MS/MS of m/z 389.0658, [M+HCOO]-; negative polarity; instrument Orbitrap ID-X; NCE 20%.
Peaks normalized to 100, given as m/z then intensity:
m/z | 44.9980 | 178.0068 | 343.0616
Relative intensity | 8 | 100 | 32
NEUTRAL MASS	344.0676
FORMULA	C16H13ClN4O3
PRECURSOR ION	C17H14ClN4O5-
FRAGMENTS	343.0616 C16H12ClN4O3-, 178.0068 C9H5ClNO-
SMILES	Cn1nc(C(=O)NCc2cc(-c3ccc(Cl)cc3)on2)ccc1=O
